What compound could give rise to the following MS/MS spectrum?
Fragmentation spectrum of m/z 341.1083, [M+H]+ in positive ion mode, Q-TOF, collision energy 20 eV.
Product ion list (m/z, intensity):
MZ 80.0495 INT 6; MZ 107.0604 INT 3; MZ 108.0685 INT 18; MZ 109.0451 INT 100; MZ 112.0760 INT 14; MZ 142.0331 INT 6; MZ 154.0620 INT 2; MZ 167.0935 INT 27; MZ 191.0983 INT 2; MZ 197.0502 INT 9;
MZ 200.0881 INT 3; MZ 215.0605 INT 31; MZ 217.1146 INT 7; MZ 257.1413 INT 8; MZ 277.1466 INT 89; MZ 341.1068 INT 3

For [M+H]+ the neutral molecule weighs 341.1083 - 1.0073 = 340.1010.
Of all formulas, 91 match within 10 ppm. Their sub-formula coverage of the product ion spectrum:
C14H17FN4O3S +1.4 ppm, 100%
C11H18F2N4O4S -1.9 ppm, 99%
C12H22FN2O4PS -3.4 ppm, 100%
C9H18ClFN8OS +3.9 ppm, 71%
C13H22ClFN2O3S -4.0 ppm, 87%
Candidate C14H17FN4O3S preferred (+1.4 ppm, RDBE 8); candidates such as C12H22FN2O4PS achieve the same coverage only with more heteroatom kinds.
With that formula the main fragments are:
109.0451 C7H6F+, loss of C7H12N4O3S; fluorobenzyl
108.0685 C6H8N2+, loss of C8H10FN2O3S
80.0495 C5H6N+, loss of C9H12FN3O3S
Candidate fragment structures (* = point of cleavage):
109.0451 *Cc1ccc(F)cc1
Spectrum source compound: COC1CN(S(=O)(=O)Cc2ccc(F)cc2)CC1c1c[nH]nn1, C14H17FN4O3S.
